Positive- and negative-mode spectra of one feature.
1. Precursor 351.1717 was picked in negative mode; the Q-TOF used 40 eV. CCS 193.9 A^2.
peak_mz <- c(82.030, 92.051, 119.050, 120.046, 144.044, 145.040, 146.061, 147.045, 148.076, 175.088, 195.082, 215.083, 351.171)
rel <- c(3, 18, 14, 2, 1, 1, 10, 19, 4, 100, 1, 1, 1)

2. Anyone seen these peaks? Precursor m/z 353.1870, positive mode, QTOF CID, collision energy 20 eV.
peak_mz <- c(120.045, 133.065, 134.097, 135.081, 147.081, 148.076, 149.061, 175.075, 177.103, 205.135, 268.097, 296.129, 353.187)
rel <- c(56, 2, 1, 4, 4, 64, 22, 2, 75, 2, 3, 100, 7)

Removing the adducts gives 352.1790 from 351.1717 as [M-H]-; 352.1797 from 353.1870 as [M+H]+.
FORMULA: C21H24N2O3
FRAGMENTS: from the [M+H]+ precursor, 296.129 C18H18NO3+, 177.103 C10H13N2O+, 149.061 C9H9O2+, 148.076 C9H10NO+, 120.045 C7H6NO+
SMILES: CCOc1ccccc1CCC(=O)Nc1cccc(C(=O)NC2CC2)c1
NAME: N-cyclopropyl-3-[3-(2-ethoxyphenyl)propanamido]benzamide
